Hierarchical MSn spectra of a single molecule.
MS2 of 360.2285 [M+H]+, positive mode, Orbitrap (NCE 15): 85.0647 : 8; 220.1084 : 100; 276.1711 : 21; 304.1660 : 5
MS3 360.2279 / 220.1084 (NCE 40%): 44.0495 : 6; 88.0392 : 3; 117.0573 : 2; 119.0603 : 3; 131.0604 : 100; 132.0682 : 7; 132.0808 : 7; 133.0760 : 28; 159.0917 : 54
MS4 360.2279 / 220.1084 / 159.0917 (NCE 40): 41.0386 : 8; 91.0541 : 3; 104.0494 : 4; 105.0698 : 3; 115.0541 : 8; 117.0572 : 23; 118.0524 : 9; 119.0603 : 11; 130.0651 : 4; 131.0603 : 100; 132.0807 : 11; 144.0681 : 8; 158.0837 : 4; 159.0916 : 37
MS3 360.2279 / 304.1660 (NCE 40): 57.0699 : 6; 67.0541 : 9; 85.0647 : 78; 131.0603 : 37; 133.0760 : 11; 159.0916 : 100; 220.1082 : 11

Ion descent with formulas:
C20H30N3O3+, minus C9H16O gives C11H14N3O2+, minus CH3NO2 gives C10H11N2+
C20H30N3O3+, minus C4H8 gives C16H22N3O3+
1. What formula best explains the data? C20H29N3O3
2. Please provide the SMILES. CC(Cc1cccc2c1cnn2C1CCCCO1)NC(=O)OC(C)(C)C
